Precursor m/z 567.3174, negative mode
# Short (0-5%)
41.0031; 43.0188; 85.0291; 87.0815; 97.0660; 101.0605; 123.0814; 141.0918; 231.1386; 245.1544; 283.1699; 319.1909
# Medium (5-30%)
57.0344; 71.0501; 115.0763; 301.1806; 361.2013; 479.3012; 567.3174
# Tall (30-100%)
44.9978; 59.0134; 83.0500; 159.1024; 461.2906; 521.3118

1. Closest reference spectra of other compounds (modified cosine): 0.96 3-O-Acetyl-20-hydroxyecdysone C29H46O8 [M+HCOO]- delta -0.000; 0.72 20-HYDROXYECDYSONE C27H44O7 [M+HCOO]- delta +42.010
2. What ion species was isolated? [M+HCOO]-
3. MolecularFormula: C29H46O8
4. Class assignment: Lipids and lipid-like molecules > Steroids and steroid derivatives
5. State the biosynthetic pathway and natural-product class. Terpenoids; Steroids; Ecdysteroids
6. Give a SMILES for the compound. CC(=O)OC1CC2(C)C(CC1O)C(=O)C=C1C2CCC2(C)C(C(C)(O)C(O)CCC(C)(C)O)CCC12O
7. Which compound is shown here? 2-O-Acetyl-20-hydroxyecdysone
8. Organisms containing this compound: Rhaponticum carthamoides
9. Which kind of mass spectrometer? Orbitrap ID-X, MSn scans merged into one pseudo-MS2
10. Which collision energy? NCE 20/30/40/60 merged
